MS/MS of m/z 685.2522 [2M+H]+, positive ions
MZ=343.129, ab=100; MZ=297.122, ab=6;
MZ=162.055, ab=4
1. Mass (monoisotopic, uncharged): 342.1216
2. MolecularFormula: C18H18N2O5
3. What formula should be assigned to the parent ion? C36H37N4O10+
4. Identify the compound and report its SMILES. CN(C(=O)c1cc(C2CC2)[nH]c(=O)c1)c1ccc(OCC(=O)O)cc1
5. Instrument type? Bruker timsTOF Pro 2
6. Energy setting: stepped 20/40/60 eV
7. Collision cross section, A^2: 255.8
